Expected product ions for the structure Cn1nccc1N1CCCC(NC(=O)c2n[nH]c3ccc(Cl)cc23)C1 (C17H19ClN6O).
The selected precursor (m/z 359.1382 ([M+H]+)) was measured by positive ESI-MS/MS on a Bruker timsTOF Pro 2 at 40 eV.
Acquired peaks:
• 359.139 → 3 [C17H20ClN6O+];
• 262.075 → 5 [C13H13ClN3O+];
• 181.146 → 13 [C9H17N4+];
• 179.002 → 23 [C8H4ClN2O+];
• 164.119 → 100;
• 149.096 → 5;
• 136.088 → 10;
• 123.093 → 5 [C7H11N2+];
• 110.073 → 11 [C5H8N3+];
• 108.057 → 9;
• 96.057 → 15 [C4H6N3+];
• 95.062 → 6 [C5H7N2+]
Ion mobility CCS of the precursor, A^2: 184.1
